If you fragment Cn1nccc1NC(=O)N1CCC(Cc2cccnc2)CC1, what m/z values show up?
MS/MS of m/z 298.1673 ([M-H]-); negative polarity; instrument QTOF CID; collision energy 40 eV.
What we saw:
92.051 100
118.066 85
122.035 37
107.013 33
298.168 33
116.050 9
96.057 8
175.124 4
Collision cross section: 180.6
